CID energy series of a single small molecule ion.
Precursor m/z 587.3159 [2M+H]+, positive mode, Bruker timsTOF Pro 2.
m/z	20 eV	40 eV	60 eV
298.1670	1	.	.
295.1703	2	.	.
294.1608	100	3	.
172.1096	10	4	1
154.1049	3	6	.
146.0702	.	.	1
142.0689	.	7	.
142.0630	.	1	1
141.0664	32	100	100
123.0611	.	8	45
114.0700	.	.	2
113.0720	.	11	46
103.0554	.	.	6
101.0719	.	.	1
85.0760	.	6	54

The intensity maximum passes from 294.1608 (C15H21FN3O2+) at low energy to 141.0664 (C6H9N2O2+) at high energy.
1. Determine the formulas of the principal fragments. 294.1608 C15H21FN3O2+; 172.1096 C7H14N3O2+; 141.0664 C6H9N2O2+; 113.0720 C5H9N2O+; 85.0760 C4H9N2+
2. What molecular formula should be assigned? C15H20FN3O2
3. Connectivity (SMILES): CC(c1ccccc1F)N(C)C(=O)CN1CCNCC1=O
